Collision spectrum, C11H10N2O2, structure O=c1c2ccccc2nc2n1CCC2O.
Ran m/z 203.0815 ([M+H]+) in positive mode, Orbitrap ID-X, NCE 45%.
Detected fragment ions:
mz,intensity,formula
82.0283,15,
130.0648,4,
157.0757,5,C10H9N2+
158.0597,3,C10H8NO+
184.0631,3,C11H8N2O+
185.0707,100,C11H9N2O+
203.0813,3,C11H11N2O2+
